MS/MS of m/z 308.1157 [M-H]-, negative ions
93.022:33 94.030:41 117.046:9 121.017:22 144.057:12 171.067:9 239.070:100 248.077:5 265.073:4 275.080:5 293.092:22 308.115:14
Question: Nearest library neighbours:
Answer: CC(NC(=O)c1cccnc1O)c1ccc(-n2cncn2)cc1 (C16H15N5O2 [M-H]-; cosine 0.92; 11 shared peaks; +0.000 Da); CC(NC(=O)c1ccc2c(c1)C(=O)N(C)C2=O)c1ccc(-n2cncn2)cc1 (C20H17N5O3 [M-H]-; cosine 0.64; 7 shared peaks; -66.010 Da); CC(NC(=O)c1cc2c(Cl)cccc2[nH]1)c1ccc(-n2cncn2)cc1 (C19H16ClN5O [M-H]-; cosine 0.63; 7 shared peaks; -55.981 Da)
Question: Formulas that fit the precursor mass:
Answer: C10H20ClF4N3O (-0.4 ppm), C16H15N5O2 (+1.3 ppm), C8H19F4N5OS (-5.4 ppm), C13H19N5O2S (-9.6 ppm); 32 CHNOPSFCl formulas within 10 ppm
Question: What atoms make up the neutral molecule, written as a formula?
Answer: C16H15N5O2
Question: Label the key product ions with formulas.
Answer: 293.092 C15H11N5O2-, 275.080 C15H9N5O-, 171.067 C9H7N4-, 144.057 C8H6N3-, 117.046 C7H5N2-, 94.030 C5H4NO-
Question: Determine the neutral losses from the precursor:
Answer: CH3 (a methyl radical) to 293.092
Question: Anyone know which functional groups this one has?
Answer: amide, benzene ring, pyridine
Question: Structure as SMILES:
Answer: n1(-c2ccc(C(C)NC(=O)c3cnccc3O)cc2)cncn1
Question: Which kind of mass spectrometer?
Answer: Bruker timsTOF Pro 2
Question: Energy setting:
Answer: 40 eV
Question: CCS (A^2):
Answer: 178.5
